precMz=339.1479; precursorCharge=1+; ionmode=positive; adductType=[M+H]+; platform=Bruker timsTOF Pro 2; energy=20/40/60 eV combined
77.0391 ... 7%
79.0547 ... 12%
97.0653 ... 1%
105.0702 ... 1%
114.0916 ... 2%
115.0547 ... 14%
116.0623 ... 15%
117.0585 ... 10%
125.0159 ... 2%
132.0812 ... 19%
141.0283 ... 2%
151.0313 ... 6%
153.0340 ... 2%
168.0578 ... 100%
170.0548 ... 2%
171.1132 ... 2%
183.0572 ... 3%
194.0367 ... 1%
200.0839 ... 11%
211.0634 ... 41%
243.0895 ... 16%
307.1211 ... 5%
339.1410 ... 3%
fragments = 211.0634 C10H12ClN2O+; 168.0578 C9H11ClN+; 132.0812 C9H10N+
formula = C17H23ClN2O3
rdbe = 7
groups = alcohol; methoxy; urea; benzene ring; aryl chloride
smiles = C(=O)(NC1C=CC(CO)C1)NC(C)C(OC)c1ccccc1Cl
